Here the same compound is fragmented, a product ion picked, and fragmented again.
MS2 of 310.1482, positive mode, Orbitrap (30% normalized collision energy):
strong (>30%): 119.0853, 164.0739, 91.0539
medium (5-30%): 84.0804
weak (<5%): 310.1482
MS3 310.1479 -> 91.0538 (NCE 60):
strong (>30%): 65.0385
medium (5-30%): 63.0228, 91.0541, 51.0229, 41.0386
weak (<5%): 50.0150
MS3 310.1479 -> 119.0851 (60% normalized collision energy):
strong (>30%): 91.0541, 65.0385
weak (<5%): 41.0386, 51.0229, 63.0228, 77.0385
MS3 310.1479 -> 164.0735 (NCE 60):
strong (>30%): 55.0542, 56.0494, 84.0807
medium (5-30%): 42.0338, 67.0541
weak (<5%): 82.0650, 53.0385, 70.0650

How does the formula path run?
C16H24NO3S+ -(C9H17NO3S)-> C7H7+
C16H24NO3S+ -(C7H13NO3S)-> C9H11+
C16H24NO3S+ -(C10H10O)-> C6H14NO2S+
ADDUCT: [M+H]+
FORMULA: C16H23NO3S
SMILES: CCC(C(=O)N1CCC(S(C)(=O)=O)CC1)c1ccccc1
